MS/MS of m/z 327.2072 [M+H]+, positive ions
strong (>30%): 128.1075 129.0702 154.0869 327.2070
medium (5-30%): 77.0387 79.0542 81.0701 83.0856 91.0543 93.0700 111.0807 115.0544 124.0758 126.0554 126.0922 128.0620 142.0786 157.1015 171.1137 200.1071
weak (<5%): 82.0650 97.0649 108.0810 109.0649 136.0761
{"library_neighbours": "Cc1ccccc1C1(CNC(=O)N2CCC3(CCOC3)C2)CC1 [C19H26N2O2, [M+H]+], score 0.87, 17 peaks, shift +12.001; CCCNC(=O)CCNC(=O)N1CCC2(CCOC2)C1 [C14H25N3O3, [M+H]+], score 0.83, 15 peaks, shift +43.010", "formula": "C20H26N2O2", "precursor_ion": "C20H27N2O2+", "fragments": "154.0869 C8H12NO2+, 129.0702 C10H9+, 128.1075 C7H14NO+", "smiles": "O=C(NCC1CC12CCc1ccccc12)N1CCC2(CCOC2)C1", "instrument": "Bruker timsTOF Pro 2", "collision_energy": "20/40/60 eV combined", "ccs": "174.2"}
